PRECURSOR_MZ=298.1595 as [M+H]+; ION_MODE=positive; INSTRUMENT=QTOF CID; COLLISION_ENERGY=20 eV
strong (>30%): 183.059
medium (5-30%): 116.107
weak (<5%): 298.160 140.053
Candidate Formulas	C9H18F3N7O (-0.9 ppm), C12H28NO3PS (-1.8 ppm), C14H23N3O2S (+3.8 ppm), C11H21F2N3O4 (+7.4 ppm), C13H22F3NO3 (-9.9 ppm); 23 CHNOPSFCl formulas within 10 ppm
Formula	C14H23N3O2S
Smiles	Cc1cnc(C(C)CNC(=O)N2CC(C)OC(C)C2)s1
